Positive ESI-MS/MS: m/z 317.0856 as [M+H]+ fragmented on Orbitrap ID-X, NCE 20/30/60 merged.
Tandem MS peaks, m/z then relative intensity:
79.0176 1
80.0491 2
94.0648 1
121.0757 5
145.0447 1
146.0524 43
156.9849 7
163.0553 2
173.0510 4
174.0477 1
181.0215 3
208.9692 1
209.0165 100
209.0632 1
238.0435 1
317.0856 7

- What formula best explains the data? C17H14ClFN2O
- SMILES: Fc1ccc(-c2ccc(CNCc3ccncc3)o2)cc1Cl
- Compound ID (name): 1-[5-(3-chloro-4-fluorophenyl)furan-2-yl]-N-(pyridin-4-ylmethyl)methanamine
